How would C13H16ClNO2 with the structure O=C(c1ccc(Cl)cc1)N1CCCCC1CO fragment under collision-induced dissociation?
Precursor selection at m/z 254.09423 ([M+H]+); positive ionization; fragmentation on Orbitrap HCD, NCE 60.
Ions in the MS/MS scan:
44.04929 = 83 [C2H6N+]
55.05396 = 29 [C4H7+]
56.04924 = 25 [C3H6N+]
75.02256 = 23 [C6H3+]
93.03306 = 45 [C6H5O+]
98.09601 = 44 [C6H12N+]
110.99925 = 49 [C6H4Cl+]
111.04360 = 29 [C6H7O2+]
129.00971 = 415
138.99407 = 1000 [C7H4ClO+]
139.00543 = 467
